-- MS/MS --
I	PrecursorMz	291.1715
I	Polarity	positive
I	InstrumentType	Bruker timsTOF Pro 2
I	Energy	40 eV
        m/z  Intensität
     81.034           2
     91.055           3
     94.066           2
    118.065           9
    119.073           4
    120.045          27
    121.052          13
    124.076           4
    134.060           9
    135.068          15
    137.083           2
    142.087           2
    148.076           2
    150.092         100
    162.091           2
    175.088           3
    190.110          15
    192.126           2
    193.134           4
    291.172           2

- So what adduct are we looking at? [M+H]+
- Molecular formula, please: C16H22N2O3
- Best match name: rac-(1R,2R)-2-{[4-(2-methoxyphenyl)piperazin-1-yl]methyl}cyclopropane-1-carboxylic acid
- Proposed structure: COc1ccccc1N1CCN(CC2CC2C(=O)O)CC1
